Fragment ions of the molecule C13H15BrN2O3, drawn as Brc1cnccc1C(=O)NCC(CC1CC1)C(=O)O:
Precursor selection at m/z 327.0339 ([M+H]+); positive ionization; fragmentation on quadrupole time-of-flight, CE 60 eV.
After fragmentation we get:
78.0341[15.5%] [C5H4N+],79.0419[15.3%] [C5H5N+],115.0543[2.4%],136.0396[2.7%] [C7H6NO2+]
141.0697[2.9%],156.9527[100.0%] [C5H4BrN+],184.9474[6.7%] [C6H4BrNO+],184.9719[3.3%] [C6H6BrN2+]
212.9662[6.6%] [C7H6BrN2O+]
